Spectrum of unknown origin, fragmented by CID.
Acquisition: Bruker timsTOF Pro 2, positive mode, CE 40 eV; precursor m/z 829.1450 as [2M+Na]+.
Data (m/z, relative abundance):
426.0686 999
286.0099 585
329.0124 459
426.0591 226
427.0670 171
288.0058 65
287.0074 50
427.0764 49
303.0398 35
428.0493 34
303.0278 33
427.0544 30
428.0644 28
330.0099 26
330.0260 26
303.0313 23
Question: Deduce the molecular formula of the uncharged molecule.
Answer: C17H17N5O3S2
Question: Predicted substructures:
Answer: amide; imide; aniline nitrogen; urea; thioether; benzene ring; furan
Question: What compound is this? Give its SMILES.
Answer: Cc1ccc(Nc2nnc(SCC(=O)NC(=O)NCc3ccco3)s2)cc1
Question: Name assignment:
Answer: 1-[(furan-2-yl)methyl]-3-[2-({5-[(4-methylphenyl)amino]-1,3,4-thiadiazol-2-yl}sulfanyl)acetyl]urea
